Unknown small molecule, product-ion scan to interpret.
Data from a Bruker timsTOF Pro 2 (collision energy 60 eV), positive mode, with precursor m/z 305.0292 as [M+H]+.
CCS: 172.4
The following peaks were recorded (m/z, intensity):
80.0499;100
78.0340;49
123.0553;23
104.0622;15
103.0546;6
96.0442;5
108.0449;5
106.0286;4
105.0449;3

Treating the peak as [M+H]+ leaves a neutral of 305.0292 - 1.0073 = 304.0219 Da.
Elemental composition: C14H13BrN2O, +2.6 ppm, RDBE 9.
Which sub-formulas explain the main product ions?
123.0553 C6H7N2O+, loss of C8H7Br
108.0449 C6H6NO+, loss of C8H8BrN
106.0286 C6H4NO+, loss of C8H10BrN
104.0622 C8H8+, loss of C6H6BrN2O
103.0546 C8H7+, loss of C6H7BrN2O
80.0499 C5H6N+, loss of C9H8BrNO
78.0340 C5H4N+, loss of C9H10BrNO
Fragmentation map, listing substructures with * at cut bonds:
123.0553 *NC(=O)c1cccnc1
108.0449 *C(=O)c1cccnc1
106.0286 *C(=O)c1cccnc1
104.0622 *c1cccc(C(*)C)c1
Annotated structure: N-[1-(3-bromophenyl)ethyl]pyridine-3-carboxamide (C14H13BrN2O), CC(NC(=O)c1cccnc1)c1cccc(Br)c1
